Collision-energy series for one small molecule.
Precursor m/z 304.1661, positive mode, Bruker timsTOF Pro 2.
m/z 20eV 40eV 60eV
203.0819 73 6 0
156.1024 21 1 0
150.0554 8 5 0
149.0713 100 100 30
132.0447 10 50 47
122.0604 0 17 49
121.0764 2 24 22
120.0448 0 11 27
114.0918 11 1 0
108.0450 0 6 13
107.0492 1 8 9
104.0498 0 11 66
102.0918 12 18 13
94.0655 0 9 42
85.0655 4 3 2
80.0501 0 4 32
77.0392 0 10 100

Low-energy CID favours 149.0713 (C8H9N2O+), whereas high-energy CID favours 77.0392 (C6H5+).
adduct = [M+H]+
fragments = 203.0819 C11H11N2O2+; 149.0713 C8H9N2O+; 114.0918 C6H12NO+; 102.0918 C5H12NO+; 94.0655 C6H8N+; 80.0501 C5H6N+; 77.0392 C6H5+
formula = C16H21N3O3
smiles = CC(C)(C)C(=O)NCCc1nc(COc2ccccc2)no1
